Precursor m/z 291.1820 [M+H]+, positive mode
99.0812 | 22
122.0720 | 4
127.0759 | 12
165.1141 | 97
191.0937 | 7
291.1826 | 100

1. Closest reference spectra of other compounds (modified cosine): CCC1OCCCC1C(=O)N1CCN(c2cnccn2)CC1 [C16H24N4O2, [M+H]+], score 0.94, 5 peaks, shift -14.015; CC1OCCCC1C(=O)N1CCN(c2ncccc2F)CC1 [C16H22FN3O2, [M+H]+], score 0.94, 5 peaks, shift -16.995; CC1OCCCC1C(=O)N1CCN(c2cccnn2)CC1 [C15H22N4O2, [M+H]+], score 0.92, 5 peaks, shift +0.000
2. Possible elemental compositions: C15H22N4O2 (+1.5 ppm), C15H30OS2 (+3.2 ppm), C10H23ClN8 (+4.5 ppm), C14H27ClN2O2 (-4.8 ppm); 11 CHNOPSFCl formulas within 10 ppm
3. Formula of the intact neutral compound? C15H22N4O2
4. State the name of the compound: 2-[4-(2-methyloxane-3-carbonyl)piperazin-1-yl]pyrazine
5. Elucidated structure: CC1OCCCC1C(=O)N1CCN(c2cnccn2)CC1
6. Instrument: Bruker timsTOF Pro 2
7. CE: 20 eV
8. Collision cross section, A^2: 168.1
